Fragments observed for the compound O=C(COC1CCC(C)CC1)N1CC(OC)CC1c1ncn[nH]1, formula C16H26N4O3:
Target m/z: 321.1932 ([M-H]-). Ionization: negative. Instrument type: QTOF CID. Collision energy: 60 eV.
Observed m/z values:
(120.0571 17%)
(133.0516 100%)
(135.0666 39%)
(167.0915 38%)
Ion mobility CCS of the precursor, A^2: 190.8
